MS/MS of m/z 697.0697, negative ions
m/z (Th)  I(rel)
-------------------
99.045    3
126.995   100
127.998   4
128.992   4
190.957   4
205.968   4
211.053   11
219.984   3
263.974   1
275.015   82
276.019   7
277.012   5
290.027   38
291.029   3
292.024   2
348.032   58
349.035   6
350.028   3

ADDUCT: [2M-H]-
FORMULA: C13H16ClNO6S
FRAGMENTS: 348.032 C13H15ClNO6S-; 290.027 C11H13ClNO4S-; 275.015 C11H12ClO4S-; 211.053 C11H12ClO2-; 126.995 C6H4ClO-
SMILES: O1CCC(COc2ccc(Cl)cc2S(=O)(=O)NCC(=O)O)C1
INSTRUMENT: Bruker timsTOF Pro 2
COLLISION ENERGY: 60 eV
CCS: 238.7
